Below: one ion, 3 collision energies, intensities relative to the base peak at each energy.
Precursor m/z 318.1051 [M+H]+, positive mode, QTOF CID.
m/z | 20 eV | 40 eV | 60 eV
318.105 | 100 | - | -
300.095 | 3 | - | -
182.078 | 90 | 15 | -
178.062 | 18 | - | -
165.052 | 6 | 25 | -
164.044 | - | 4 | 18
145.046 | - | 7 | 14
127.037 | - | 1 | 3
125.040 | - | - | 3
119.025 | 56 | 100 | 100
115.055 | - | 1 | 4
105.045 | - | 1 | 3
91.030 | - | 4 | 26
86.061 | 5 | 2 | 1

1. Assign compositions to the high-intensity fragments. 182.078 C10H10F2N+; 178.062 C8H8N3O2+; 165.052 C10H7F2+
2. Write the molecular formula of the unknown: C16H13F2N3O2
3. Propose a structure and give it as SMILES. N#Cc1cc(C(=O)N2CC(O)CC2c2ccc(F)c(F)c2)c[nH]1
